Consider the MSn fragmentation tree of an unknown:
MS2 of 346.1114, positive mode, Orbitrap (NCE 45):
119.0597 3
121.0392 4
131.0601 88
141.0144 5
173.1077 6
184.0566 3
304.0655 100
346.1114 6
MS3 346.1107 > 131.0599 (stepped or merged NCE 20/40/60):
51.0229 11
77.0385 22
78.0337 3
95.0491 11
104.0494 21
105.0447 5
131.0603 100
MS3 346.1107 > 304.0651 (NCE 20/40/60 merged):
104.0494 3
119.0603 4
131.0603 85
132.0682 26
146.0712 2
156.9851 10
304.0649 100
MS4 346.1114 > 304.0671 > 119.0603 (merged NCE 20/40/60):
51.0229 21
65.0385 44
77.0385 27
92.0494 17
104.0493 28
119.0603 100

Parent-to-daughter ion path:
C18H18ClFN3O+ -(C10H11ClFNO)-> C8H7N2+
C18H18ClFN3O+ -(C3H6)-> C15H12ClFN3O+ -(C8H5ClFNO)-> C7H7N2+
adduct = [M+H]+
formula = C18H17ClFN3O
name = 2-CHLORO-6-FLUORO-N-{[1-(PROPAN-2-YL)-1H-1,3-BENZODIAZOL-5-YL]METHYL}BENZAMIDE
smiles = CC(C)n1cnc2cc(CNC(=O)c3c(F)cccc3Cl)ccc21
